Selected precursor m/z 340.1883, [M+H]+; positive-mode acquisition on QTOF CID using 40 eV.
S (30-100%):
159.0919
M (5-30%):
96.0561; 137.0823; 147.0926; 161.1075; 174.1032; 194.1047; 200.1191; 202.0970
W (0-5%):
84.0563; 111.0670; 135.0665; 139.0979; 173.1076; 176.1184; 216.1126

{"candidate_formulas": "C17H21N7O (+0.8 ppm), C17H29N3S2 (+2.2 ppm), C11H23F2N7O3 (-6.0 ppm), C19H30ClNS (+6.7 ppm); 33 CHNOPSFCl formulas within 10 ppm", "formula": "C17H21N7O", "fragments": "202.0970 C11H12N3O+, 174.1032 C10H12N3+, 159.0919 C10H11N2+", "smiles": "Cc1cccc2nc(CNC(=O)C3Cn4c(C)nnc4CN3)n(C)c12"}
